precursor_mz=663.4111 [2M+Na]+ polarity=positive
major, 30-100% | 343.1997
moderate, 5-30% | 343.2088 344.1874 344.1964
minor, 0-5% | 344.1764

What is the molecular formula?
C18H28N2O3
Which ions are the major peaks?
343.1997 C18H28N2NaO3+
How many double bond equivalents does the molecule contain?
6
Instrument:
Bruker timsTOF Pro 2
Which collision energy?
20 eV
Collision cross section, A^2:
262.1
